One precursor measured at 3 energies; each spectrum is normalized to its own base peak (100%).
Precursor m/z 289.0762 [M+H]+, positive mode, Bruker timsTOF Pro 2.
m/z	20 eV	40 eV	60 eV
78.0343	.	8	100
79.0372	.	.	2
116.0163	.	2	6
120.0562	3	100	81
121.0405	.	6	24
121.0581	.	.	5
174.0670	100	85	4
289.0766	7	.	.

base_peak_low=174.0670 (C9H8N3O+); base_peak_high=78.0343 (C5H4N+)
FRAGMENTS: 174.0670 C9H8N3O+; 120.0562 C6H6N3+; 78.0343 C5H4N+
FORMULA: C13H12N4O2S
SMILES: Cc1csc(=O)n1CCc1nc(-c2ccccn2)no1
